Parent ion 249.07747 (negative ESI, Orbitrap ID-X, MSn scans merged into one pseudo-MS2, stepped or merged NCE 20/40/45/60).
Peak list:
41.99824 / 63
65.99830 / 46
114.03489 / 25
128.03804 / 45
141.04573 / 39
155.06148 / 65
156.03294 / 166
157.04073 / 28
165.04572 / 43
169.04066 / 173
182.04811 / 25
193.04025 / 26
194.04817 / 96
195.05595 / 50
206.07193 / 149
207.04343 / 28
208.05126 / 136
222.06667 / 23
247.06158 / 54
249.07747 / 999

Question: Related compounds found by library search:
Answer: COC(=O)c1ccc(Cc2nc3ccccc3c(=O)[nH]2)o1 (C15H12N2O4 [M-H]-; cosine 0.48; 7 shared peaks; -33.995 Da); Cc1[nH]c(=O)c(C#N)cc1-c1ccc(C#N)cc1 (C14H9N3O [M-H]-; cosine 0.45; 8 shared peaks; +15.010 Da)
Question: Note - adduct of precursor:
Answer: [M-H]-
Question: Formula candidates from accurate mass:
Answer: C10H15FO6 (-2.1 ppm), C13H14O5 (+2.5 ppm), C14H10N4O (-2.9 ppm), C6H12ClFN8 (-4.0 ppm), C8H15ClF4N2 (-5.0 ppm); 9 CHNOPSFCl formulas within 5 ppm
Question: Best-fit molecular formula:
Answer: C14H10N4O
Question: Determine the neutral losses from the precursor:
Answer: C2H3N (acetonitrile) to 208.05126
Question: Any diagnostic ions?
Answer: 41.99824 = cyanate
Question: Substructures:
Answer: nitrile, pyridine, imidazole
Question: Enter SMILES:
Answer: Cc1[nH]c(=O)c(C#N)cc1-c1ccc2nccn2c1
Question: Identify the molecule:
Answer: Olprinone
